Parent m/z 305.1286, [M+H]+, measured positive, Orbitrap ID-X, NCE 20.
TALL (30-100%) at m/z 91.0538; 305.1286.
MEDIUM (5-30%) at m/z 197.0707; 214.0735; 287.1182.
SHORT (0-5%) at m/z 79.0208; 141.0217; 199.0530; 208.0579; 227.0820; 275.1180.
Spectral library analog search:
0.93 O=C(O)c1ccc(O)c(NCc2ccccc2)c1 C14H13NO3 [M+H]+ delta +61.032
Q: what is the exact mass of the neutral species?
304.1212
Q: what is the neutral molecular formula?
C19H16N2O2
Note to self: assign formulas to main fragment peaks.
287.1182 C19H15N2O+; 214.0735 C12H10N2O2+; 197.0707 C12H9N2O+; 91.0538 C7H7+
Structure, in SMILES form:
OCc1ccc(-c2nn(Cc3ccccc3)c3ccccc23)o1
Putative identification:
yc-1
